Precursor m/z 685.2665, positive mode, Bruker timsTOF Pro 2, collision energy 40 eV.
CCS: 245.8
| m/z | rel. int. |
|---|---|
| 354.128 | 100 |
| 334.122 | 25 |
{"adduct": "[2M+Na]+", "formula": "C19H19F2NO2", "fragments": "334.122 C19H18FNNaO2+"}
